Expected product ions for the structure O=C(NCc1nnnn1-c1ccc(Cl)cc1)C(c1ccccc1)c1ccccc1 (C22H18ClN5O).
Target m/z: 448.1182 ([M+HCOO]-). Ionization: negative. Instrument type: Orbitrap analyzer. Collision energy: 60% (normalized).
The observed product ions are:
LARGE at m/z 151.0060 167.0857.
MEDIUM at m/z 42.0093.
SMALL at m/z 115.0295 126.0109 165.0701 192.0810 [C14H10N-].
